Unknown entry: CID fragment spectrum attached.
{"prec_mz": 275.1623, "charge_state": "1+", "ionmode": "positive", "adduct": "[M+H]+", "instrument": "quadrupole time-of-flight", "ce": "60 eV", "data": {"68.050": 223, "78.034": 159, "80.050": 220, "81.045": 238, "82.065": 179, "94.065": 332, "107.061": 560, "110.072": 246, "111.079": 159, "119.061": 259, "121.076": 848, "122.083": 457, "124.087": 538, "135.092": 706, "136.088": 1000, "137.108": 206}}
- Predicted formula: C13H18N6O
- Write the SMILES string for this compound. CCc1nnc2n1CCN(Cc1noc(C3CC3)n1)C2
